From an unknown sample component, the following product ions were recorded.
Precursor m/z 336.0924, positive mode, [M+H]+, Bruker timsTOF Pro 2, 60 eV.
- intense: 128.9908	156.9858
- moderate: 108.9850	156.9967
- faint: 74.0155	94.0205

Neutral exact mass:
335.0837
Which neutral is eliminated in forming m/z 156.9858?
C9H13N3O
Best-fit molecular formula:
C16H15ClFN3O2
SMILES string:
O=C(c1ccc(Cl)c(F)c1)N1CCC(c2nc(C3CC3)no2)C1
